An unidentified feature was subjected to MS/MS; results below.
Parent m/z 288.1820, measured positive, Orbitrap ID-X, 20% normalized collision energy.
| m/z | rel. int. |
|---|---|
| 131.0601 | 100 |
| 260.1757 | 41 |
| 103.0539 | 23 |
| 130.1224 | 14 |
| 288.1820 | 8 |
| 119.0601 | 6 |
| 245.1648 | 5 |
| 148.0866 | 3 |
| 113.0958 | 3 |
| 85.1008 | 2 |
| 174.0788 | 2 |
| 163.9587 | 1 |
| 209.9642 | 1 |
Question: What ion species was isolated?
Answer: [M+H]+
Question: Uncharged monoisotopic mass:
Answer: 287.1746
Question: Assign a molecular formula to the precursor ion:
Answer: C15H22N5O+
Question: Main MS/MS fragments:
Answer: 130.1224 C7H16NO+
Question: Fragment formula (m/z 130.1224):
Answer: C7H16NO+
Question: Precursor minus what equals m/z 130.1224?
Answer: C8H6N4
Question: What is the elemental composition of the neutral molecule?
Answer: C15H21N5O
Question: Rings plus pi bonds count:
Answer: 8
Question: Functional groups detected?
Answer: amide; benzene ring
Question: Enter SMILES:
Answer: CCCC(C)CC(=O)NCc1ccc(-c2nn[nH]n2)cc1
